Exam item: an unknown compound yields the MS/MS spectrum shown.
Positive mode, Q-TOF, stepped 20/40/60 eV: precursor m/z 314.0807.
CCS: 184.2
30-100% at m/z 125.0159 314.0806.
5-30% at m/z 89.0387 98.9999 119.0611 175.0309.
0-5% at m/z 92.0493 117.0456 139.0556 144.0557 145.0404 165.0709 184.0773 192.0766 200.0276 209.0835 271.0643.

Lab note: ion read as [M+H]+, so M = 314.0807 - 1.0073 = 313.0734 Da.
Note: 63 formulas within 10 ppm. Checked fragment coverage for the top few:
C10H9F2N7O3 -0.2 ppm, 100%
C15H12ClN5O +1.2 ppm, 100%
C14H12N5O2P +1.8 ppm, 100%
C13H8FN7O2 +3.4 ppm, 100%
C13H11N7OS -3.7 ppm, 100%
Peak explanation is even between C15H12ClN5O and C10H9F2N7O3. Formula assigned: C15H12ClN5O (+1.2 ppm, RDBE 12).
Which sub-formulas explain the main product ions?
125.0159 C7H6Cl+, loss of C8H7N5O; chlorobenzyl
92.0493 C6H6N+, loss of C9H7ClN4O
89.0387 C7H5+, loss of C8H8ClN5O
Which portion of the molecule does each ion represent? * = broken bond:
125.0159 *Cc1ccccc1Cl
89.0387 *Cc1ccccc1*
Compound: N-[(2-chlorophenyl)methyl]-3-(1H-1,2,3,4-tetrazol-1-yl)benzamide. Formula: C15H12ClN5O. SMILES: O=C(NCc1ccccc1Cl)c1cccc(-n2cnnn2)c1.
